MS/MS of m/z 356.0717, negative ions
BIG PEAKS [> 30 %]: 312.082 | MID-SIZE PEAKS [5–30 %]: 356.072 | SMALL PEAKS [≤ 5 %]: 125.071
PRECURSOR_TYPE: [M-H]-
Which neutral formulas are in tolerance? C9H17ClFN7O3S (+1.0 ppm), C14H16FN3O5S (-1.4 ppm), C16H17ClFNO5 (+2.9 ppm); 55 CHNOPSFCl formulas within 5 ppm
MolecularFormula: C14H16FN3O5S
Formula, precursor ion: C14H15FN3O5S-
Any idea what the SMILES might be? COCCn1cc(S(=O)(=O)Nc2c(F)ccc(C)c2C(=O)O)cn1
Instrument: Orbitrap ID-X
Collision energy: 20% (normalized)
